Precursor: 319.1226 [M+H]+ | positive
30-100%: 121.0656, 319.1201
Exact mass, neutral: 318.1150
Formulas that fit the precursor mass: C15H18N4O2S (+0.9 ppm), C23H14N2 (-1.2 ppm), C14H22O6S (+5.1 ppm), C18H20FO2P (-10.0 ppm); 59 CHNOPSFCl formulas within 10 ppm
Predicted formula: C15H18N4O2S
Fragment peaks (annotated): 121.0656 C8H9O+
Elucidated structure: N(C(=O)C1CCN1Cc1ccc(OC)cc1)c1nnc(C)s1
MS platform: Bruker timsTOF Pro 2
Energy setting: 20 eV
CCS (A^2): 175.7
